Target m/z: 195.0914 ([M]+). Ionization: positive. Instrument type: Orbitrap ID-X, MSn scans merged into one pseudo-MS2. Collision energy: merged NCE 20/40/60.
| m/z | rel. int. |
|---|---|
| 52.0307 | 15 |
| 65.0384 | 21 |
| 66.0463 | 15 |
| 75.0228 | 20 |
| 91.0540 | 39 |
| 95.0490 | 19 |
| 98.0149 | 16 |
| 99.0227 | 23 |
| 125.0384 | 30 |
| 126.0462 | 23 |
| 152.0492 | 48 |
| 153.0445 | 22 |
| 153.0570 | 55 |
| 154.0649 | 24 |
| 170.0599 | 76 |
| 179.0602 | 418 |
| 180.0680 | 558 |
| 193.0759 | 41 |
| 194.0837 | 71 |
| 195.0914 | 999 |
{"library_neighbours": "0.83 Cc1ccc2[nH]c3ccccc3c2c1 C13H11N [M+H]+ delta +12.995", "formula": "C13H11N2+", "fragments": "194.0837 C13H10N2+; 180.0680 C12H8N2+; 179.0602 C12H7N2+", "name": "5-methylphenazin-5-ium", "smiles": "C[n+]1c2ccccc2nc2ccccc21"}
